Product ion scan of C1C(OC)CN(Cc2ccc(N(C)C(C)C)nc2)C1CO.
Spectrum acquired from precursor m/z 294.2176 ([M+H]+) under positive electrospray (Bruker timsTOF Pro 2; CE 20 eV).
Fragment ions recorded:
ProductMz | 294.218 | 163.123 | 165.139 | 123.092 | 121.076 | 252.171 | 130.087 | 144.102
rel. int. | 100 | 47 | 47 | 15 | 6 | 4 | 3 | 2
label | C16H28N3O2+ | C10H15N2+ | C10H17N2+ | C7H11N2+ | C7H9N2+ | C13H22N3O2+ | C6H12NO2+ | C7H14NO2+
Ion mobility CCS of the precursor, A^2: 177.3
